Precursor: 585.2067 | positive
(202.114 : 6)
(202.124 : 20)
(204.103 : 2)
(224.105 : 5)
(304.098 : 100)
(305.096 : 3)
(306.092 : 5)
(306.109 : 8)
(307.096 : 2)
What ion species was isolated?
[2M+Na]+
Formula:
C14H19NO3S
Moieties:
amide; sulfone; benzene ring
Structure, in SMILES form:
c12cc(C(=O)NCCS(C)(=O)=O)ccc1CCCC2
MS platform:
Bruker timsTOF Pro 2
Which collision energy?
60 eV
CCS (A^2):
236.2
